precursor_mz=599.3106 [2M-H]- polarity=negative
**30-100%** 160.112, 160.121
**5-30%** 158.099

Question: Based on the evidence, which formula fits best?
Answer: C16H20N4O2
Question: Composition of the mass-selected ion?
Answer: C32H39N8O4-
Question: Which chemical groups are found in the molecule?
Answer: carboxylic acid, aniline nitrogen, benzene ring
Question: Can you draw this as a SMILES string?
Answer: CC1CCCN(Cc2cn(CC(=O)O)nn2)c2ccccc21
Question: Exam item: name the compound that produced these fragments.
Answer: 2-{4-[(5-methyl-2,3,4,5-tetrahydro-1H-1-benzazepin-1-yl)methyl]-1H-1,2,3-triazol-1-yl}acetic acid
Question: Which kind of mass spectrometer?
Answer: Bruker timsTOF Pro 2
Question: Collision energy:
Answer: 60 eV
Question: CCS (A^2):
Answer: 243.1
